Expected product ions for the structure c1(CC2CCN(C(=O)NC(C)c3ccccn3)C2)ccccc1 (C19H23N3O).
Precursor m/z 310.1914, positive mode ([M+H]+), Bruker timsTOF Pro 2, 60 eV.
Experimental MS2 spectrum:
strong (>30%): 106.065 [C7H8N+]
medium (5-30%): 78.034 [C5H4N+] 91.055 [C7H7+] 115.054 [C9H7+] 117.070 [C9H9+]
weak (<5%): 77.039 [C6H5+] 105.070 [C8H9+] 128.062 [C10H8+] 130.078 [C10H10+]
